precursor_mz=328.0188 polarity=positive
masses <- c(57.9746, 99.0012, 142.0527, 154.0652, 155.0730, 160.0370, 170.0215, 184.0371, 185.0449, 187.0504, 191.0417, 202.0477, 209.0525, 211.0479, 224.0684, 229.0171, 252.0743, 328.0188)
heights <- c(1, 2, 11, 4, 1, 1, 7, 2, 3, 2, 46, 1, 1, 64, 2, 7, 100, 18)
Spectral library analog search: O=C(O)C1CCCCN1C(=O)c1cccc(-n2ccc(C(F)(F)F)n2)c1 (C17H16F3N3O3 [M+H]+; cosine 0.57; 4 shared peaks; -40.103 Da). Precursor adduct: [M+H]+. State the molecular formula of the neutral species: C13H8F3N3S2. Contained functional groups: benzene ring, pyridine, trifluoromethyl. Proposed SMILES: Cc1nnc(Sc2ccnc3cc(C(F)(F)F)ccc23)s1. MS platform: Orbitrap ID-X. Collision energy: merged NCE 20/30/60.
